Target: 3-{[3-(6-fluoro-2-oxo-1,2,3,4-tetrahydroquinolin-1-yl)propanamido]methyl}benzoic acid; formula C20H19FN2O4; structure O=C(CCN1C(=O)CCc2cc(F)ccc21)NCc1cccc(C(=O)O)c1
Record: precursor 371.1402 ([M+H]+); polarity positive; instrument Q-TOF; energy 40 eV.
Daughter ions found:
mz	norm. int. [%]	label
130.0666	3
135.0454	9
150.0720	100	C9H9FN+
164.0516	6	C9H7FNO+
166.0667	53	C9H9FNO+
178.0666	85	C10H9FNO+
188.0708	8	C11H10NO2+
220.0774	5	C12H11FNO2+
Collision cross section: 184.6
